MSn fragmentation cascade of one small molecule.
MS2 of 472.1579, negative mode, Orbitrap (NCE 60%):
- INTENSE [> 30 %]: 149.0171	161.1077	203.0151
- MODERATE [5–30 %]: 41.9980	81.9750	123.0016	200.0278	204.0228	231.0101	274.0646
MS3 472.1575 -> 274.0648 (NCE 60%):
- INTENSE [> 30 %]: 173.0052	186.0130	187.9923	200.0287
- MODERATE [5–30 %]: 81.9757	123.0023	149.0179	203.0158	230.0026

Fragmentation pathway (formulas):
C23H27ClN5O2S- -(C10H15ClN2)-> C13H12N3O2S-
{"adduct": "[M+Cl]-", "formula": "C23H27N5O2S", "smiles": "CCCC(NC(=O)c1cnc2snc(C)c2c1)C(=O)Nc1cccc(N2CCCC2)c1"}
